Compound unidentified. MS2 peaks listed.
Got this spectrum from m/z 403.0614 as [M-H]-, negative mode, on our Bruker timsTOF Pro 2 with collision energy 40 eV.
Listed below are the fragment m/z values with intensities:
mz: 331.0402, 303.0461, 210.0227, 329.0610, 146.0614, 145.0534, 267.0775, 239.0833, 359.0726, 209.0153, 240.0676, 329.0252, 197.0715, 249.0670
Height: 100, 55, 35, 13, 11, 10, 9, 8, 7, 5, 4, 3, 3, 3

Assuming [M-H]-, subtracting the adduct gives 403.0614 + 1.0073 = 404.0687 Da for the neutral.
Taking C18H16N2O7S from the 248 candidates at 10 ppm (+2.1 ppm error, RDBE 12).
Peak-by-peak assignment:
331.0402 C15H11N2O5S-, loss of C3H4O2
329.0610 C16H13N2O4S-, loss of C2H2O3
303.0461 C14H11N2O4S-, loss of C4H4O3
210.0227 C9H8NO3S-, loss of C9H7NO4
146.0614 C9H8NO-, loss of C9H7NO6S
Annotated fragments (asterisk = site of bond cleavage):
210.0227 *S(=O)(=O)c1ccc2c(c1)CC(=O)N2C
146.0614 *c1ccc2c(c1)CC(=O)N2C
Our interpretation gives 7-(1-methyl-2-oxo-2,3-dihydro-1H-indole-5-sulfonamido)-2,3-dihydro-1,4-benzodioxine-6-carboxylic acid (C18H16N2O7S): CN1C(=O)Cc2cc(S(=O)(=O)Nc3cc4c(cc3C(=O)O)OCCO4)ccc21
